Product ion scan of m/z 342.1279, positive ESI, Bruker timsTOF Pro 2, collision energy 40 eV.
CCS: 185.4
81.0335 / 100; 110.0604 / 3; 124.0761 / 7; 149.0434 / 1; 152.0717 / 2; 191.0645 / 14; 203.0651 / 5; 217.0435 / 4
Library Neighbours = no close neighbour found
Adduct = [M+H]+
Candidate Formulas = C18H19N3O2S (+2.4 ppm), C10H24ClN7S2 (-5.0 ppm), C12H19ClF3N5O (-7.0 ppm), C18H16FN3O3 (+9.0 ppm), C11H24N3O5PS (+9.4 ppm); 66 CHNOPSFCl formulas within 10 ppm
Formula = C18H19N3O2S
Fragments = 217.0435 C11H9N2OS+, 203.0651 C11H11N2S+, 191.0645 C10H11N2S+, 124.0761 C7H10NO+, 81.0335 C5H5O+
Rdbe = 11
Smiles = Cc1nc(NC(=O)CN(C)Cc2ccco2)sc1-c1ccccc1
